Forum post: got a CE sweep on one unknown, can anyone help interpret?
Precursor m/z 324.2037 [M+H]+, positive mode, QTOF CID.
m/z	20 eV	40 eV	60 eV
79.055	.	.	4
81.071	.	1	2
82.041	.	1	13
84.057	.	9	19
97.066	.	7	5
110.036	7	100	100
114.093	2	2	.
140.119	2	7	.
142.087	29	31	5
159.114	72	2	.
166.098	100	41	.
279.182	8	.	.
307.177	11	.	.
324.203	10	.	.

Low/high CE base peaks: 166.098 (C8H12N3O+) / 110.036 (C4H4N3O+).
fragments: 307.177 C15H23N4O3+; 166.098 C8H12N3O+; 159.114 C7H15N2O2+; 142.087 C7H12NO2+; 110.036 C4H4N3O+; 84.057 C3H6N3+; 82.041 C3H4N3+
formula: C15H25N5O3
smiles: CC(C)Cn1nccc1NC(=O)NCC1(C(N)=O)CCOCC1
